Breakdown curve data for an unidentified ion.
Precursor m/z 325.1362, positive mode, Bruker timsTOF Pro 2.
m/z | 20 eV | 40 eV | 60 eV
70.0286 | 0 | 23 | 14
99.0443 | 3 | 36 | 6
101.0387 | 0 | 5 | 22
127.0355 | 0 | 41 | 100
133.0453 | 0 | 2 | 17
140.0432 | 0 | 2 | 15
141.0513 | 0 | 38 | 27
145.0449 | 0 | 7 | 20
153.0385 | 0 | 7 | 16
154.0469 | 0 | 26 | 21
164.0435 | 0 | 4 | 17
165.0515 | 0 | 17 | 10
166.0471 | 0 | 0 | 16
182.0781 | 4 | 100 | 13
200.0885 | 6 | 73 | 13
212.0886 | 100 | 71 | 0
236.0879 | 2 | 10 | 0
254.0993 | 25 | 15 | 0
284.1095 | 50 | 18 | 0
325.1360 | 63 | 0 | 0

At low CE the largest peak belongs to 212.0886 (C11H12F2NO+); by high CE, 127.0355 (C7H5F2+) is largest.
{"adduct": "[M+H]+", "fragments": "254.0993 C13H14F2NO2+; 236.0879 C13H12F2NO+; 212.0886 C11H12F2NO+; 200.0885 C10H12F2NO+; 182.0781 C10H10F2N+; 166.0471 C9H6F2N+; 165.0515 C10H7F2+; 164.0435 C10H6F2+", "formula": "C16H18F2N2O3", "smiles": "C1COC(c2ccc(F)c(F)c2)CN1C(=O)C1CN(C(C)=O)C1"}
